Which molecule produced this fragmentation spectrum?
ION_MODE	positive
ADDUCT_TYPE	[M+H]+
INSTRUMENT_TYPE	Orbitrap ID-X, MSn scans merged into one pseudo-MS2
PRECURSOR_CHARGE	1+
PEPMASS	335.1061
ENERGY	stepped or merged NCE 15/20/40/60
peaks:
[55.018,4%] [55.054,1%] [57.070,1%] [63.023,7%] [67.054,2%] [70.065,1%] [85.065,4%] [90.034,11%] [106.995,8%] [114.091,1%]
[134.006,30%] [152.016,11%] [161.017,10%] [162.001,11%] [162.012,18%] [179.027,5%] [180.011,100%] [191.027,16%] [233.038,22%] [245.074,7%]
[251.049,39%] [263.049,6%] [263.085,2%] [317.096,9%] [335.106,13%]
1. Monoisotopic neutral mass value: 334.0987
2. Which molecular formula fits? C16H18N2O4S
3. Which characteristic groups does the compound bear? carboxylic acid, amide, benzene ring, thiazole
4. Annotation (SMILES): C(CC(=O)O)N(C(=O)c1cccc2scnc12)C1CCOCC1
